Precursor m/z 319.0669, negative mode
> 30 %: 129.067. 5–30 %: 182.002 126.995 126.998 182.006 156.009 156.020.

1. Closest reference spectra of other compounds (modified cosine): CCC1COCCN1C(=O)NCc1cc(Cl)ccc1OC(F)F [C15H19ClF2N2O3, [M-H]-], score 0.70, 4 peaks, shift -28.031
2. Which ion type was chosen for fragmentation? [M-H]-
3. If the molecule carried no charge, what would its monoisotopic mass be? 320.0739
4. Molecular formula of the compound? C13H15ClF2N2O3
5. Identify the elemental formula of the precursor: C13H14ClF2N2O3-
6. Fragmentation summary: 182.002 C8H5ClNO2-, 129.067 C5H9N2O2-, 126.995 C6H4ClO-
7. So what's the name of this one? N-{[5-chloro-2-(difluoromethoxy)phenyl]methyl}morpholine-4-carboxamide
8. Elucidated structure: O=C(NCc1cc(Cl)ccc1OC(F)F)N1CCOCC1
9. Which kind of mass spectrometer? Bruker timsTOF Pro 2
10. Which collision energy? 40 eV
11. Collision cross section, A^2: 166.9
